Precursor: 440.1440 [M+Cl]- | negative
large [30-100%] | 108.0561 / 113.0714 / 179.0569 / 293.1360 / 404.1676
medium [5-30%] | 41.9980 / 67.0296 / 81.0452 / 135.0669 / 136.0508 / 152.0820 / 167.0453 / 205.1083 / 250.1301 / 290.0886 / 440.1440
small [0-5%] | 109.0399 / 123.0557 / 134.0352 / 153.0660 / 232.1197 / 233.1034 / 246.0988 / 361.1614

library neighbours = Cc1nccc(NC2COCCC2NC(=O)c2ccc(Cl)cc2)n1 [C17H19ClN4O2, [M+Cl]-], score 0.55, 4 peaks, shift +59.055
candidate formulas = C16H33ClFNO5S (-1.5 ppm), C17H23N7O5 (-3.6 ppm), C20H24F5NO2 (+4.6 ppm); 57 CHNOPSFCl formulas within 5 ppm
formula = C17H23N7O5
diagnostic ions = 41.9980 = cyanate
rdbe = 10
smiles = CN1C(=O)CC(C(=O)NC(Cc2cnc[nH]2)C(=O)N2CCCC2C(N)=O)NC1=O
name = Taltirelin
instrument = Orbitrap ID-X
collision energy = NCE 15/20/60 merged
